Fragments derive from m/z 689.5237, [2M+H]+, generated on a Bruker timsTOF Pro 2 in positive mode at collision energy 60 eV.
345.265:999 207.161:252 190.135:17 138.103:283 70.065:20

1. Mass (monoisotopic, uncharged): 344.2576
2. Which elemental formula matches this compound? C20H32N4O
3. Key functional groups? amide, pyrrolidine
4. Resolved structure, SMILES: O=C(CC1CCCCCC1)N1CCCC1c1nnc2n1CCCCC2
